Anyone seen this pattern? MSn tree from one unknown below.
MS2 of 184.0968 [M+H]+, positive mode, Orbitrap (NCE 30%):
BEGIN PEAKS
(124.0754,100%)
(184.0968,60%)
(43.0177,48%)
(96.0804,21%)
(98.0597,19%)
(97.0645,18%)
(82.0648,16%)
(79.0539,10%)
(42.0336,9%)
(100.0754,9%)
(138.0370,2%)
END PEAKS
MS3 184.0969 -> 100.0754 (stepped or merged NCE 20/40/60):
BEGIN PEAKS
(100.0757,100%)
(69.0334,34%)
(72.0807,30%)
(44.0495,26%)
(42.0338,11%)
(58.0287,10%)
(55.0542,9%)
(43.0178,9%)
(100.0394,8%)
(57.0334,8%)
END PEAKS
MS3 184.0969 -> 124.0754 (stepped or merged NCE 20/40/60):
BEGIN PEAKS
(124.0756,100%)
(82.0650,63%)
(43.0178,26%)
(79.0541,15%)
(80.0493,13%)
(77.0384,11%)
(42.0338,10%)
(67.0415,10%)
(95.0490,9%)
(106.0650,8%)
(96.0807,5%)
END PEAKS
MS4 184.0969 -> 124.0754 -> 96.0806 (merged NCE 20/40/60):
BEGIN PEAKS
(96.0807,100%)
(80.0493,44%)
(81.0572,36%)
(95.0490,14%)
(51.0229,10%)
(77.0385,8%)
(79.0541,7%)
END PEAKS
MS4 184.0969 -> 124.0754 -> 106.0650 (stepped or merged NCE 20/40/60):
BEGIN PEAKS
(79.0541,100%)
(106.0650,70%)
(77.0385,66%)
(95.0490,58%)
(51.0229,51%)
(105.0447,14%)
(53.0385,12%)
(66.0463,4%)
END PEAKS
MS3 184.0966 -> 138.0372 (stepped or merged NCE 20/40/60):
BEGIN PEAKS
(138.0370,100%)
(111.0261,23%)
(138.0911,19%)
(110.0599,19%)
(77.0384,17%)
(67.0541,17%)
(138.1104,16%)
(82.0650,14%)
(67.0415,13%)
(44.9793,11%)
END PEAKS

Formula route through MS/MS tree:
C9H14NO3+ -(C2H4O2)-> C7H10NO+ -(CO)-> C6H10N+
C9H14NO3+ -(C2H4O2)-> C7H10NO+ -(H2O)-> C7H8N+
formula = C9H13NO3
smiles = Cc1noc(C)c1C(C)CC(=O)O
name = 3-(dimethyl-1,2-oxazol-4-yl)butanoic acid
